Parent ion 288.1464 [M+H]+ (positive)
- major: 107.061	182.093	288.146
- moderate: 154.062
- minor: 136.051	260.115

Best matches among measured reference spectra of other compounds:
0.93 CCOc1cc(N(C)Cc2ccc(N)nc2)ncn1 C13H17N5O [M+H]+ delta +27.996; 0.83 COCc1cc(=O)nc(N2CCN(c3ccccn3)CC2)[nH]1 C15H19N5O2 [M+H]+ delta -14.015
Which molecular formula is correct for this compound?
C14H17N5O2
Assigned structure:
CCOC(=O)c1cnc(NC(C)c2cnccn2)nc1C
Instrument:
Bruker timsTOF Pro 2
Energy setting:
20 eV
Collision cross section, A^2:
167.4
